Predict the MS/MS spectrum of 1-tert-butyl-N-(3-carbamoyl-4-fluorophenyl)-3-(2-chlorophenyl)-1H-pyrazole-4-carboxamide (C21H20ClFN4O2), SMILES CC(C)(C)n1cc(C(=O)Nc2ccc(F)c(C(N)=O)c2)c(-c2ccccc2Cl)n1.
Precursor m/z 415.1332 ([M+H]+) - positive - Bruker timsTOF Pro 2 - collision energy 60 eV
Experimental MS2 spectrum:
         mz  norm. int.
=======================
   110.0411           5
   138.0356           7
   149.0160           3
   150.0113           8
   164.0151           3
   170.0482           2
   178.0062          19
   205.0171         100
   342.0432           3
